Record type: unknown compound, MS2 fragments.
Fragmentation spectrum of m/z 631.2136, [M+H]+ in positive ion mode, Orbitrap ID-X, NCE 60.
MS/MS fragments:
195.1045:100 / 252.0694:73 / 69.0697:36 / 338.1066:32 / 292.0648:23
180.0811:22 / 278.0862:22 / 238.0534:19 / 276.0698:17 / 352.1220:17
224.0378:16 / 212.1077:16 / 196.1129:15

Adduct [M+H]+ -> M = 631.2136 - 1.0073 = 630.2063 Da
Mass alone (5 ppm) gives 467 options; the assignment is C31H38N2O8S2, error -1.0 ppm, RDBE 14.
Main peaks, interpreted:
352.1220 C17H22NO5S+, loss of C14H17NO3S
338.1066 C16H20NO5S+, loss of C15H19NO3S
292.0648 C14H14NO4S+, loss of C17H25NO4S
276.0698 C14H14NO3S+, loss of C17H25NO5S
252.0694 C12H14NO3S+, loss of C19H25NO5S
238.0534 C11H12NO3S+, loss of C20H27NO5S
69.0697 C5H9+, loss of C26H30N2O8S2
Putative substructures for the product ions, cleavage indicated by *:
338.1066 *C1=[N+](CCCCCC(=O)O)c2ccc(S(=O)(=O)O)cc2C1(C)C
252.0694 *CC[N+]1=C(*)C(C)(C)c2cc(S(=O)(=O)O)ccc21
238.0534 *C[N+]1=C(*)C(C)(C)c2cc(S(=O)(=O)O)ccc21
69.0697 *CCCCC*
ID: CCN1C(=CC=CC2=[N+](CCCCCC(=O)O)c3ccc(S(=O)(=O)O)cc3C2(C)C)C(C)(C)c2cc(S(=O)(=O)[O-])ccc21  FORMULA: C31H38N2O8S2
